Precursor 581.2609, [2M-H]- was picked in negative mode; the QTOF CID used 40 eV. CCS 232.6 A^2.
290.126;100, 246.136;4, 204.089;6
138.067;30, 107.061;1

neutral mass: 291.1331
formula: C13H17N5O3
precursor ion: C26H33N10O6-
fragments: 290.126 C13H16N5O3-; 204.089 C9H10N5O-; 138.067 C6H8N3O-
smiles: CCn1cc(C(=O)Nc2ccn(C(C)(C)C(=O)O)n2)cn1
